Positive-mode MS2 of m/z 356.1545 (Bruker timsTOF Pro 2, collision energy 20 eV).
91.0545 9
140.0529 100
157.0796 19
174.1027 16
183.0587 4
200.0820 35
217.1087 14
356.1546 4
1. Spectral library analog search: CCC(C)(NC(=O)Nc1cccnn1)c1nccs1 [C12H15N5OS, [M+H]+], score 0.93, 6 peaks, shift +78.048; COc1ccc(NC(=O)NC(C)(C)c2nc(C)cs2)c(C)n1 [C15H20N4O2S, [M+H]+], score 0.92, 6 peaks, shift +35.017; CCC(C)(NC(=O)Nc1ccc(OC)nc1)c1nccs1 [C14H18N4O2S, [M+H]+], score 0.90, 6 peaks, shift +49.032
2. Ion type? [M+H]+
3. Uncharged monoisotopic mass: 355.1467
4. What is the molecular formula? C18H21N5OS
5. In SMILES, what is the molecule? CCC(C)(NC(=O)Nc1ccnn1Cc1ccccc1)c1nccs1
